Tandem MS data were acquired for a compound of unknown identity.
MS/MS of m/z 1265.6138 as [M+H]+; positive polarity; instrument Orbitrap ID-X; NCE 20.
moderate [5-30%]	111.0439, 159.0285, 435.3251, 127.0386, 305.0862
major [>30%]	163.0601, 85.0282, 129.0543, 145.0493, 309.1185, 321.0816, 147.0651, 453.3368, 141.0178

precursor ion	C60H97O28+
fragments	321.0816 C12H17O10+; 309.1185 C12H21O9+; 163.0601 C6H11O5+; 147.0651 C6H11O4+; 145.0493 C6H9O4+; 141.0178 C6H5O4+; 129.0543 C6H9O3+; 85.0282 C4H5O2+
formula	C60H96O28
class	Prenol lipids / Terpene glycosides
smiles	CC(=O)OC1C(OC(=O)C(C)C)C2(CO)C(CC1(C)C)C1=CCC3C4(C)CCC(OC5OC(C)C(OC6OC(C(=O)O)C(O)C(OC7OC(CO)C(O)C(O)C7OC7OC(CO)C(O)C(O)C7O)C6O)C(O)C5O)C(C)(C)C4CCC3(C)C1(C)C(O)C2O
